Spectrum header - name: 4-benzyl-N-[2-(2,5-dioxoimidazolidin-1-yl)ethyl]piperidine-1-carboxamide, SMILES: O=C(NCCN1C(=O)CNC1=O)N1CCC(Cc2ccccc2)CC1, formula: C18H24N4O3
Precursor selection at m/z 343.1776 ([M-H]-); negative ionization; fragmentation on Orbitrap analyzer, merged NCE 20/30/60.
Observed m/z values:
168.041 | 100
343.177 | 92
99.019 | 68
41.998 | 63
